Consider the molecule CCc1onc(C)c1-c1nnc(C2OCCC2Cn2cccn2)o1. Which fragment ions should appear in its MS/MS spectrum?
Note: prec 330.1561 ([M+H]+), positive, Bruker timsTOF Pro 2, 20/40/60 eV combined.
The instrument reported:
330.1573, int 100 = C16H20N5O3+; 262.1194, int 81 = C13H16N3O3+; 232.1092, int 5 = C12H14N3O2+; 206.0927, int 3 = C10H12N3O2+; 164.0824, int 3 = C8H10N3O+; 151.0870, int 5 = C8H11N2O+; 137.0709, int 2 = C7H9N2O+; 96.0445, int 6 = C5H6NO+; 83.0494, int 38 = C5H7O+; 81.0449, int 11 = C4H5N2+; 69.0337, int 2 = C4H5O+
Collision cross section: 180.1
